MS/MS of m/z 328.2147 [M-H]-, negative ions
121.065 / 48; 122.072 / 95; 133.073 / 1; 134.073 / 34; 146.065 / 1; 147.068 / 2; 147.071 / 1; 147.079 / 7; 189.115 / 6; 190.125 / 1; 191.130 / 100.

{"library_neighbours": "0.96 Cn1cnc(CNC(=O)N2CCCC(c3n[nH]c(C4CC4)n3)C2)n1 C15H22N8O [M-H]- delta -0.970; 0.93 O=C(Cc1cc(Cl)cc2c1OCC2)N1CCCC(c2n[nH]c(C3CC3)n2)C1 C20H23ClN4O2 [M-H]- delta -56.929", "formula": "C18H27N5O", "fragments": "191.130 C10H15N4-, 189.115 C10H13N4-, 134.073 C7H8N3-, 122.072 C6H8N3-, 121.065 C8H9O-", "groups": "urea, piperidine", "smiles": "O=C(NCC1CC=CCC1)N1CCCC(c2n[nH]c(C3CC3)n2)C1", "instrument": "Bruker timsTOF Pro 2", "collision_energy": "60 eV", "ccs": "183.1"}
